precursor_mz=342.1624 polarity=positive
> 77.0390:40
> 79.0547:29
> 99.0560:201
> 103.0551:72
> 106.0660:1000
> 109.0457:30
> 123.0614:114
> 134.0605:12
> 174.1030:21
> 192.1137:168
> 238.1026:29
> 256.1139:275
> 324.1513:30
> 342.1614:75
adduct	[M+H]+
formula	C19H20FN3O2
fragments	256.1139 C16H15FNO+, 123.0614 C8H8F+, 109.0457 C7H6F+, 99.0560 C4H7N2O+, 77.0390 C6H5+
diagnostic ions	109.0457 = fluorobenzyl, 77.0390 = phenyl
rdbe	11
name	3-(3-fluorophenyl)-N-{2-[(2-oxoimidazolidin-1-yl)methyl]phenyl}propanamide
smiles	O=C(CCc1cccc(F)c1)Nc1ccccc1CN1CCNC1=O
instrument	Bruker timsTOF Pro 2
collision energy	stepped 20/40/60 eV
ccs	172.2
